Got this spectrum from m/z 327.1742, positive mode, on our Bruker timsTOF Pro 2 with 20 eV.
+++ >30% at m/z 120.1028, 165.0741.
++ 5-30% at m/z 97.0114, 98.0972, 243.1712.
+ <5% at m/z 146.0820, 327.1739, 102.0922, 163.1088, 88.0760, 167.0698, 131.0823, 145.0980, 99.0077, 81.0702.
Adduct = [M+H]+
Formula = C16H26N2O3S
Fragments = 165.0741 C10H13S+, 120.1028 C5H14NO2+, 97.0114 C5H5S+
Smiles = COCC(O)CN(C)C(=O)NC(c1cccs1)C1CCCC1
